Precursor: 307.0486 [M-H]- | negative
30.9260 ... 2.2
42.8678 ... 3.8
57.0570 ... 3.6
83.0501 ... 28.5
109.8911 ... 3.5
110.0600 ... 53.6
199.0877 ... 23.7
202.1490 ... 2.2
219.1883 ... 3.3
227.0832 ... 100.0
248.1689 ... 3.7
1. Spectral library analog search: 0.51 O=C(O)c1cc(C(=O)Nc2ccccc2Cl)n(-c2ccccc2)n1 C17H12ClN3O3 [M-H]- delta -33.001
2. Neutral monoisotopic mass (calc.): 308.0564
3. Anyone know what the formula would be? C14H13ClN2O4
4. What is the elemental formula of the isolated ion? C14H12ClN2O4-
5. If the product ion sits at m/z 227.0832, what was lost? CHClO2
6. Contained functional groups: carboxylic acid, amide, benzene ring, aryl chloride
7. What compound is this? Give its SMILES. Cc1noc(C)c1CC(=O)Nc1cc(Cl)cc(C(=O)O)c1
8. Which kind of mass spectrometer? Bruker timsTOF Pro 2
9. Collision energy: 40 eV
10. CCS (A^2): 188.1
